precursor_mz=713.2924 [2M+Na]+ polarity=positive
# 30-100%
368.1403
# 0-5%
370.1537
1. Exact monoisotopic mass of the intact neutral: 345.1511
2. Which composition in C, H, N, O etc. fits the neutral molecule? C18H23N3O2S
3. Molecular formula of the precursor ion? C36H46N6NaO4S2+
4. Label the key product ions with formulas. 368.1403 C18H23N3NaO2S+
5. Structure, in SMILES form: Cc1cccc(Cc2sc(NC(=O)N3CCC(O)CC3)nc2C)c1
6. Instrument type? Bruker timsTOF Pro 2
7. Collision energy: 40 eV
8. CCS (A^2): 278.7
